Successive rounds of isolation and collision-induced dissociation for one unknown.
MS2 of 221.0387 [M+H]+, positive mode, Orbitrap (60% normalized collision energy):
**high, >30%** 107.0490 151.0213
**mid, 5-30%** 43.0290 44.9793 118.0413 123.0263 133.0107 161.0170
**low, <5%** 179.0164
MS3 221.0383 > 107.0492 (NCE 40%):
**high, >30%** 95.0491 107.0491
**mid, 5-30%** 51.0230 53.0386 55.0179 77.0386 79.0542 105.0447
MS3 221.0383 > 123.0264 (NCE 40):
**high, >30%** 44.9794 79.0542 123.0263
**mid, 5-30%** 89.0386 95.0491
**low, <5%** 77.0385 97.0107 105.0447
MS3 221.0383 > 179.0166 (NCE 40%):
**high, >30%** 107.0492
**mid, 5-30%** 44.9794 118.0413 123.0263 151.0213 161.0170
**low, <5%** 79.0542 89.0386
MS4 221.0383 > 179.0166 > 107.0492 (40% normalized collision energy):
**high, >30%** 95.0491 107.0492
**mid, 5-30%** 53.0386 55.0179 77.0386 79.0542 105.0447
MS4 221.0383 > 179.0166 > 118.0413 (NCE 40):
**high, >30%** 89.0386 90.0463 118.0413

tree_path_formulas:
C10H9N2O2S+ -(C3H2N2O2)-> C7H7S+
C10H9N2O2S+ -(CH2N2)-> C9H7O2S+ -(CHOS)-> C8H6O+
Question: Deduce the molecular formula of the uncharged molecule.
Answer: C10H8N2O2S
Question: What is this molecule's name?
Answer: Z-5-(4-Hydroxybenzylidene)-2-imino-1,3-thiazolidin-4-one
Question: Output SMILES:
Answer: c1cc(C=C2SC(N)=NC2=O)ccc1O
